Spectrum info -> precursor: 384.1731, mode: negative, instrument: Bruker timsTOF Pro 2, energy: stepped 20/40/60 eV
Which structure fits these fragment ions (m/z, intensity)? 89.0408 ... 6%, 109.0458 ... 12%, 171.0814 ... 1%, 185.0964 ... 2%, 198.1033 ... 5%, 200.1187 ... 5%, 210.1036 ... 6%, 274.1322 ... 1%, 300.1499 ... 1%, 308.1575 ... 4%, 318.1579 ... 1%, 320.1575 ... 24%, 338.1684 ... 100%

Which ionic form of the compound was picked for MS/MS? [M+HCOO]-. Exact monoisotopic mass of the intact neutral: 339.1747. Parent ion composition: C21H23FN3O3-. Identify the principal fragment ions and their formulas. 338.1684 C20H21FN3O-, 320.1575 C20H19FN3-, 308.1575 C19H19FN3-, 210.1036 C13H12N3-, 200.1187 C12H14N3-, 198.1033 C12H12N3-, 109.0458 C7H6F-. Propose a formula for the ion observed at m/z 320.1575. C20H19FN3-. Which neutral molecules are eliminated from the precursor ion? CH2O2 (formic acid from the adduct) to 338.1684. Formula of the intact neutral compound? C20H22FN3O. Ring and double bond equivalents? 11. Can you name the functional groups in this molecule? alcohol, benzene ring, pyrazole, aryl fluoride. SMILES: n1(CCO)nc(-c2ccccc2C)cc1NCc1cccc(C)c1F.
